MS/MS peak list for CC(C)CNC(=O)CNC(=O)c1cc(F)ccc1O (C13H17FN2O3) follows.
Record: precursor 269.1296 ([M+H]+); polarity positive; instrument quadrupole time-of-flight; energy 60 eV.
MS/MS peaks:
83.0300 100
111.0244 48
112.9965 2
139.0191 93
144.0587 3
